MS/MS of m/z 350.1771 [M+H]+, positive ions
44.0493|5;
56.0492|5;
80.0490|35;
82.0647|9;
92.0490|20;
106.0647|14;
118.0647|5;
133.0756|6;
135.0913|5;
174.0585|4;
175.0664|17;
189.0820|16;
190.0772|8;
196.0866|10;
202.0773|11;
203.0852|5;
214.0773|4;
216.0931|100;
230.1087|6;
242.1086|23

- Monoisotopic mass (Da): 349.1703
- Anyone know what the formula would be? C20H20FN5
- Write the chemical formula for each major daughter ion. 242.1086 C14H13FN3+; 216.0931 C12H11FN3+; 80.0490 C5H6N+
- Best-matching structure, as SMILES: Fc1c(-c2ccccc2)ncnc1N1CCN(Cc2ccncc2)CC1
- Instrument: Orbitrap ID-X
- CE: 60% (normalized)
